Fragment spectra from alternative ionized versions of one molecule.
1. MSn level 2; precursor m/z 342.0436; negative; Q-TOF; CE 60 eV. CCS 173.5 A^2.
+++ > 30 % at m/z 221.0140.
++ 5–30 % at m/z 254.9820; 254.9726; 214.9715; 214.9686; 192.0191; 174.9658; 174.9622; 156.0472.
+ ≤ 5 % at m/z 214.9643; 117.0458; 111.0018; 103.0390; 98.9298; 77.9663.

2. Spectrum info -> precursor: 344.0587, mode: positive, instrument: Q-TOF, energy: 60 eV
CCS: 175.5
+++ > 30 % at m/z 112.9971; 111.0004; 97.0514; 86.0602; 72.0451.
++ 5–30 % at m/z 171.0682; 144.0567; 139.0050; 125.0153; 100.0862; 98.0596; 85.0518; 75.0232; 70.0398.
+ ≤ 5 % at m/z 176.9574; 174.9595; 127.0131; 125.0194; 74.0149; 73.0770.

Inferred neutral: 343.0509 from 342.0436 as [M-H]-, 343.0514 from 344.0587 as [M+H]+
Question: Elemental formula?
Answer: C12H14ClN5O3S
Question: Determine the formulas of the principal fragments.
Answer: from the [M-H]- precursor, 254.9726 C8H4ClN4O2S-; 221.0140 C8H5N4O2S-; 174.9622 C6H4ClO2S-; 77.9663 NO2S-
Question: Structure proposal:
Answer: CN(C)C(=O)Cn1cnc(NS(=O)(=O)c2ccccc2Cl)n1
